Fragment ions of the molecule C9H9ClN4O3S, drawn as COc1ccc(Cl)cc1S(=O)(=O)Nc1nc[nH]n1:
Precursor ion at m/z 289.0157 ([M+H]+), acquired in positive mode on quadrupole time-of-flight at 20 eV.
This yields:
# 30-100%
204.973 [C7H6ClO3S+]; 289.016 [C9H10ClN4O3S+]
# 5-30%
77.038 [C6H5+]; 111.000 [C6H4Cl+]; 113.015 [C6H6Cl+]; 141.011 [C7H6ClO+]; 157.005
Ion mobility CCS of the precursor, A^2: 158.2
